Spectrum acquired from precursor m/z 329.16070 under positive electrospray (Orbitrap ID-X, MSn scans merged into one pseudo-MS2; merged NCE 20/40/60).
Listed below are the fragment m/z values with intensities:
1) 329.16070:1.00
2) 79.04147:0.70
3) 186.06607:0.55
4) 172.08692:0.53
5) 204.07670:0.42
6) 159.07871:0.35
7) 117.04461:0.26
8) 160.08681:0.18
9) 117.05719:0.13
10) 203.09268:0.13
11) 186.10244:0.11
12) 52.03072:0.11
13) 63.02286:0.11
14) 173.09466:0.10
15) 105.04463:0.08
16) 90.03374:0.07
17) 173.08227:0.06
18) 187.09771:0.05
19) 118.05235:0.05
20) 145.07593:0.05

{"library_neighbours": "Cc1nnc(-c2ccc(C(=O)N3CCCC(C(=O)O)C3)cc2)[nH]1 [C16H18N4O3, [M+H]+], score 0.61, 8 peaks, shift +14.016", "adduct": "[M+H]+", "formula": "C17H20N4O3", "smiles": "N1(C(=O)c2cc(-c3ccncc3)nn2C)CCCCC1CC(=O)O"}
